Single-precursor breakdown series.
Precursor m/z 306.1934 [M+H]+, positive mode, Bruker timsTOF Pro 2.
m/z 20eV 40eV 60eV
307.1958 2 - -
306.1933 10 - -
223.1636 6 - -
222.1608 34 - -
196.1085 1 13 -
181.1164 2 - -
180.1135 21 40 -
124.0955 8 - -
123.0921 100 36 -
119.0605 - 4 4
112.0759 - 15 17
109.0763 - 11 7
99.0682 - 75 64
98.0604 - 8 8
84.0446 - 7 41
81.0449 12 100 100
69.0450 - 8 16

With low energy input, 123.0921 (C7H11N2+) is the prominent product ion; with high energy input, 81.0449 (C4H5N2+) is.
Label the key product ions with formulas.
222.1608 C12H20N3O+; 196.1085 C9H14N3O2+; 180.1135 C9H14N3O+; 123.0921 C7H11N2+; 112.0759 C6H10NO+; 109.0763 C6H9N2+; 84.0446 C4H6NO+; 81.0449 C4H5N2+
Formula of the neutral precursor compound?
C15H23N5O2
Proposed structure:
Cc1noc(C2C(C)OCCN2Cc2ccnn2C(C)C)n1
